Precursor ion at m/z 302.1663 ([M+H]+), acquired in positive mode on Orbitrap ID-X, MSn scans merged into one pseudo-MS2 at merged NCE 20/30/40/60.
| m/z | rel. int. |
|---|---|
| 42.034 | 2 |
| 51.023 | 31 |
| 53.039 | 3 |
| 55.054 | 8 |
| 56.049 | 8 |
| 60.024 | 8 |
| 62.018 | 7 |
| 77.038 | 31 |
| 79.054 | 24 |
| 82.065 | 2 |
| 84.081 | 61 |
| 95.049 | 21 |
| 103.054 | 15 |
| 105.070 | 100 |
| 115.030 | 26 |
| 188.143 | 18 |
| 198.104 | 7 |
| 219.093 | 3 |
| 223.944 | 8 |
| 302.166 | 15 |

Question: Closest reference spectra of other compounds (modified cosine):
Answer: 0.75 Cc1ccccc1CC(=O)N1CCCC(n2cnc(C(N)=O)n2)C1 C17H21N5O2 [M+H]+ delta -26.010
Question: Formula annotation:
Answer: C17H20FN3O
Question: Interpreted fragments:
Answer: 105.070 C8H9+; 84.081 C5H10N+; 51.023 C4H3+
Question: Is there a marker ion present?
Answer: 84.081 = tetrahydropyridinium (piperidine type), 77.038 = phenyl
Question: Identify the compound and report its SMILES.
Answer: CC(c1ccccc1)N1CCC(Oc2ncc(F)cn2)CC1
